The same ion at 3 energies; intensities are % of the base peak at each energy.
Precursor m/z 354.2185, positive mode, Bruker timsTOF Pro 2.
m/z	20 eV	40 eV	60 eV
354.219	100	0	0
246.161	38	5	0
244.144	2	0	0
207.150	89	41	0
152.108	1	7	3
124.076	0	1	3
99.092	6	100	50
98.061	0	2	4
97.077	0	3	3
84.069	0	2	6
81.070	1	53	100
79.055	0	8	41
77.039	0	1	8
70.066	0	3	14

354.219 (C21H28N3O2+) is most intense at low collision energy but is overtaken by 81.070 (C6H9+) at high collision energy.
1. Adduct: [M+H]+
2. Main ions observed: 246.161 C14H20N3O+, 207.150 C12H19N2O+, 99.092 C5H11N2+, 81.070 C6H9+, 79.055 C6H7+, 70.066 C4H8N+
3. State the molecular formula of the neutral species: C21H27N3O2
4. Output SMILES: C1Cc2ccccc2N1C(=O)CN1CCN(C(=O)C2CC=CCC2)CC1
